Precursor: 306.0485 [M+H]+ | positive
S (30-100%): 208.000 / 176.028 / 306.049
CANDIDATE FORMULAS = C12H11N5OS2 (+2.4 ppm), C10H16N3O2PS2 (-3.1 ppm), C9H15ClF2NO4P (+5.6 ppm), C10H11NO10 (+9.6 ppm); 65 CHNOPSFCl formulas within 10 ppm
FORMULA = C12H11N5OS2
FRAGMENTS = 208.000 C8H6N3S2+; 176.028 C8H6N3S+
SMILES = s1cc(CSCc2nnc(C)o2)nc1-c1ncccn1
INSTRUMENT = Bruker timsTOF Pro 2
COLLISION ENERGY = 20 eV
CCS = 161.3
